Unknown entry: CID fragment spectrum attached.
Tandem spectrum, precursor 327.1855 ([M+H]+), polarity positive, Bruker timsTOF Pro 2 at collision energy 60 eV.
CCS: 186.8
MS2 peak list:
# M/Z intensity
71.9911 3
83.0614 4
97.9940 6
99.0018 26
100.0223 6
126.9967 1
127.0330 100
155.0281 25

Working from [M+H]+: M = 327.1855 - 1.0073 = 326.1782 Da.
Taking C15H26N4O2S from the 29 candidates at 10 ppm (+1.8 ppm error, RDBE 5).
With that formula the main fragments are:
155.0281 C6H7N2OS+, loss of C9H20N2O
127.0330 C5H7N2S+, loss of C10H20N2O2
99.0018 C3H3N2S+, loss of C12H24N2O2
97.9940 C3H2N2S+, loss of C12H25N2O2
83.0614 C4H7N2+, loss of C11H20N2O2S
Give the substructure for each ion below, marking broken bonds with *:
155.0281 *C(=O)c1cnc(NCC)s1
127.0330 *c1cnc(NCC)s1
99.0018 *Nc1ncc(*)s1
97.9940 *Nc1ncc(*)s1
The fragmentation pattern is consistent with C(C)(C)CN1CCOC(CNC(=O)c2cnc(NCC)s2)C1, formula C15H26N4O2S.
Spatial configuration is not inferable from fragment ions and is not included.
